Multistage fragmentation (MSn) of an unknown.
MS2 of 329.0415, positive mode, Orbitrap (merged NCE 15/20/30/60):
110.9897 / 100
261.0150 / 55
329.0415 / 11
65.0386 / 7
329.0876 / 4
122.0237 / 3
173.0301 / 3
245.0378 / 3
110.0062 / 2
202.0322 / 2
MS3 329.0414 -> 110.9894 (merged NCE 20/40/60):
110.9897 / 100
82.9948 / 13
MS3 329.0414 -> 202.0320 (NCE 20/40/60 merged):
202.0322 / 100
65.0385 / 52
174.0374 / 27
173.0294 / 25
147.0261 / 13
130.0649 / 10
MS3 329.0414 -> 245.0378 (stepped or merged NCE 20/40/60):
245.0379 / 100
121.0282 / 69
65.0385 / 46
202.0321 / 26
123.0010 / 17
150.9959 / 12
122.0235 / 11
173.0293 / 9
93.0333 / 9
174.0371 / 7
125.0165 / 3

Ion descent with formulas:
C16H13N2O2S2+ -(C11H10N2OS)-> C5H3OS+
C16H13N2O2S2+ -(C5H5NOS)-> C11H8NOS+
C16H13N2O2S2+ -(C4H4S)-> C12H9N2O2S+
Q: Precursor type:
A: [M+H]+
Q: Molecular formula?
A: C16H12N2O2S2
Q: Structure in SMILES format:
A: O=C(c1cccs1)N1N=C(c2cccs2)CC1c1ccco1
